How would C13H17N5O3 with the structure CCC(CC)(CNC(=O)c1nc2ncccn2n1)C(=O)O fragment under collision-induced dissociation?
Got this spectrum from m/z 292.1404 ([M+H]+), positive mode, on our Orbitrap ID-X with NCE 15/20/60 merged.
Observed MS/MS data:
TALL (30-100%): 164.057 165.041 246.135 274.130 | MEDIUM (5-30%): 55.054 97.039 292.140 | SHORT (0-5%): 121.051 146.046 176.057
